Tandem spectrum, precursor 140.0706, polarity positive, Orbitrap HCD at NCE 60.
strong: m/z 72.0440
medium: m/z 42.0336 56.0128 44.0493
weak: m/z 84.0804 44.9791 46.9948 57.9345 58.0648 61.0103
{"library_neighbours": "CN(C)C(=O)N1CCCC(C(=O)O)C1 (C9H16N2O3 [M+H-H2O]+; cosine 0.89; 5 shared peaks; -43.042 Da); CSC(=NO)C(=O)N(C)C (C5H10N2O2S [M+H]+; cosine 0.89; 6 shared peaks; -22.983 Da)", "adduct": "[M+H-H2O]+", "neutral_mass": "157.0739", "formula": "C7H11NO3", "precursor_ion": "C7H10NO2+", "rdbe": "3", "smiles": "CN(C)C(=O)C1CC1C(=O)O"}
